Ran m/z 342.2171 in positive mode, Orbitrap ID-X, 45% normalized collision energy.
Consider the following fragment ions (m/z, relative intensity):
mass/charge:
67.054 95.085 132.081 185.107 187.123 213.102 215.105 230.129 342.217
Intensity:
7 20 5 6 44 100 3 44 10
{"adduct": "[M+H]+", "neutral_mass": "341.2103", "candidate_formulas": "C10H25F2N9O2 (-0.3 ppm), C20H27N3O2 (-1.5 ppm), C13H24FN9O (+3.0 ppm); 15 CHNOPSFCl formulas within 5 ppm", "formula": "C20H27N3O2", "precursor_ion": "C20H28N3O2+", "fragments": "230.129 C13H16N3O+, 213.102 C13H13N2O+, 187.123 C12H15N2+, 95.085 C7H11+, 67.054 C5H7+", "groups": "amide, alcohol, benzene ring", "smiles": "CCc1nc2ccc(C(=O)NC3CCC(CO)CC3)cc2nc1CC"}
